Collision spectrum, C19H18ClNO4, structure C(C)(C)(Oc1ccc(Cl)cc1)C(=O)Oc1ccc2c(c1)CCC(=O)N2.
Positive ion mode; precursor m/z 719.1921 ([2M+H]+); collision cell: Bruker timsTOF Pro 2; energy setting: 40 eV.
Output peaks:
162.056=3%(C9H8NO2+) 204.102=4%(C12H14NO2+) 232.098=3%(C13H14NO3+)
360.101=100%(C19H19ClNO4+)
CCS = 288.7
